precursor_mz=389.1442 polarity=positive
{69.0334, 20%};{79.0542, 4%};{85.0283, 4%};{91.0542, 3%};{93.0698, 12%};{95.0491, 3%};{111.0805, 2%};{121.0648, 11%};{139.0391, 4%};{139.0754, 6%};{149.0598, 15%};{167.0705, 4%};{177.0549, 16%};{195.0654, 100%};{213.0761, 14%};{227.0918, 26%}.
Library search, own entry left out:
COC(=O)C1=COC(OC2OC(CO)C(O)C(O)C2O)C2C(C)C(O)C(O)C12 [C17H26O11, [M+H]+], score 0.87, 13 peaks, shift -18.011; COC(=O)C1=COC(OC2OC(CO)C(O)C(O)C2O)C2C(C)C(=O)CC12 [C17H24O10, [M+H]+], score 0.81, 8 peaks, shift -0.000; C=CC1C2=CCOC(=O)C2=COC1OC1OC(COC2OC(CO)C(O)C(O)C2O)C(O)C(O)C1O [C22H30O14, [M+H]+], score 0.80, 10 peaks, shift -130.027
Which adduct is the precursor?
[M+H]+
Molecular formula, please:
C17H24O10
Label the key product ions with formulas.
227.0918 C11H15O5+; 195.0654 C10H11O4+; 69.0334 C4H5O+
Title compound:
Verbenalin
Report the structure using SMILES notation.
COC(=O)C1=COC(OC2OC(CO)C(O)C(O)C2O)C2C(C)CC(=O)C12
Which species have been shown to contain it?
Verbena officinalis, Verbena hastata, among others
Instrument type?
Orbitrap ID-X
CE:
stepped or merged NCE 15/20/60
